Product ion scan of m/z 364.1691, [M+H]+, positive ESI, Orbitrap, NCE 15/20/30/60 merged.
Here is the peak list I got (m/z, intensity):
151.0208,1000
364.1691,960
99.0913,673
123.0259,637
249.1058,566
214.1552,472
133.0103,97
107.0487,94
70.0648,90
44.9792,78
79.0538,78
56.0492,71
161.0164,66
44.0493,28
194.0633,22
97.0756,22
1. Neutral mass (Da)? 363.1617
2. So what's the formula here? C18H25N3O3S
3. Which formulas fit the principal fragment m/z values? 249.1058 C13H17N2OS+, 214.1552 C10H20N3O2+, 151.0208 C8H7OS+, 123.0259 C7H7S+, 99.0913 C5H11N2+
4. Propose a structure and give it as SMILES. O=C(CN1CCN(C(=O)C2CC2c2ccsc2)CC1)N1CCOCC1
5. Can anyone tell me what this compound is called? rac-1-(morpholin-4-yl)-2-{4-[(1R,2R)-2-(thiophen-3-yl)cyclopropanecarbonyl]piperazin-1-yl}ethan-1-one
